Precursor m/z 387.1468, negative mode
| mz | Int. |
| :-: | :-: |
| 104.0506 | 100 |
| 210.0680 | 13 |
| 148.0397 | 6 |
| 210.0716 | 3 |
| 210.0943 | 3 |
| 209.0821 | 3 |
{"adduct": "[M-H]-", "formula": "C22H20N4O3", "fragments": "210.0680 C12H8N3O-, 148.0397 C8H6NO2-, 104.0506 C7H6N-", "groups": "amide, benzene ring, pyrazole", "smiles": "Cn1c(=O)oc2c(C(=O)Nc3cc(C4CCC4)nn3-c3ccccc3)cccc21", "instrument": "Bruker timsTOF Pro 2", "collision_energy": "60 eV", "ccs": "201.0"}
